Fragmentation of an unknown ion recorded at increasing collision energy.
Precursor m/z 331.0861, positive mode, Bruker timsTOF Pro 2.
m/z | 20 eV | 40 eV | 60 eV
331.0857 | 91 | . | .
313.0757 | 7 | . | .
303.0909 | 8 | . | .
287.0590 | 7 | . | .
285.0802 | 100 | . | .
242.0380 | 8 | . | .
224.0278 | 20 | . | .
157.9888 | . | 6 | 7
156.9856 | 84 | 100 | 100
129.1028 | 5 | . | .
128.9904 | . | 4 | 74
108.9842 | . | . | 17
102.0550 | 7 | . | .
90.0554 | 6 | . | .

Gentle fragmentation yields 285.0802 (C13H15ClFN2O2+) as the main ion, while stronger fragmentation makes 156.9856 (C7H3ClFO+) the main ion.
1. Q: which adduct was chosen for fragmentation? [M+H]+
2. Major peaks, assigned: 285.0802 C13H15ClFN2O2+, 224.0278 C11H8ClFNO+, 156.9856 C7H3ClFO+, 128.9904 C6H3ClF+, 108.9842 C6H2Cl+
3. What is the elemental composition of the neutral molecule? C14H16ClFN2O4
4. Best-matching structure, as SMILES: CN(CC(=O)O)C1CN(C(=O)c2ccc(Cl)cc2F)CC1O
